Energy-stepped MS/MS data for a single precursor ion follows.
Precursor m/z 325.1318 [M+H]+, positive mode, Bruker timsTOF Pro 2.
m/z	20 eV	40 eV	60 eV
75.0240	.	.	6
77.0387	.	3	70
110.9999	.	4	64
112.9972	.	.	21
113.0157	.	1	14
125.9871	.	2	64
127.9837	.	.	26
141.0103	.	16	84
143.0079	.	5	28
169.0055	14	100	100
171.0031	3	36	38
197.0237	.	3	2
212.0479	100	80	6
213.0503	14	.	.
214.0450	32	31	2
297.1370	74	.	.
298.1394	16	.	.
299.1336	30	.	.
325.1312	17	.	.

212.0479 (C10H11ClNO2+) rules the low-energy spectrum, and 169.0055 (C8H6ClO2+) rules the high-energy one.
Determine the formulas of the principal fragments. 297.1370 C15H22ClN2O2+, 212.0479 C10H11ClNO2+, 169.0055 C8H6ClO2+, 141.0103 C7H6ClO+, 125.9871 C6H3ClO+, 113.0157 C6H6Cl+, 110.9999 C6H4Cl+, 77.0387 C6H5+. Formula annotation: C16H21ClN2O3. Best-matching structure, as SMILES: COc1cc(C(=O)N2CCNC(=O)C2CC(C)C)ccc1Cl.
